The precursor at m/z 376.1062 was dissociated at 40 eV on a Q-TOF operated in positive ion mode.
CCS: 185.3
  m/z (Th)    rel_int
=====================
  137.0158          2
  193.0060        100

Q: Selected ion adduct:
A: [M+H]+
Q: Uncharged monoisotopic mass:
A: 375.0986
Q: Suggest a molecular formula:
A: C18H18ClN3O4
Q: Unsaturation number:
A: 11
Q: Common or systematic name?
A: 2-[(2R,4R)-1-(7-chloro-3-methyl-1-benzofuran-2-carbonyl)-4-methoxypyrrolidin-2-yl]-5-methyl-1,3,4-oxadiazole
Q: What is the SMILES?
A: COC1CC(c2nnc(C)o2)N(C(=O)c2oc3c(Cl)cccc3c2C)C1
